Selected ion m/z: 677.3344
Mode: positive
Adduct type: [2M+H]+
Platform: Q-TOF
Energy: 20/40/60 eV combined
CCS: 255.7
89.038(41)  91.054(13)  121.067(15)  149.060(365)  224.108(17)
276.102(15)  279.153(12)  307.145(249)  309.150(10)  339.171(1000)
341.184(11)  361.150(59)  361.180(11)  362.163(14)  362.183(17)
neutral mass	338.1630
formula	C20H22N2O3
fragments	339.171 C20H23N2O3+, 307.145 C19H19N2O2+, 149.060 C9H9O2+
smiles	COCc1cccc(C(=O)N(C)C2CCN(c3ccccc3)C2=O)c1
